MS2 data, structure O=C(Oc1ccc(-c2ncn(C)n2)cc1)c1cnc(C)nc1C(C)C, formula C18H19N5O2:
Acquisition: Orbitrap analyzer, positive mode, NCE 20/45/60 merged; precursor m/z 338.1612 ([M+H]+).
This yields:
67.054[22];
94.065[22];
95.049[7];
108.068[8];
118.065[6];
120.044[5];
121.076[25];
122.060[19];
135.092[10];
140.071[5];
145.076[15];
149.071[3];
158.071[6];
163.087[55];
176.082[41];
338.161[100]
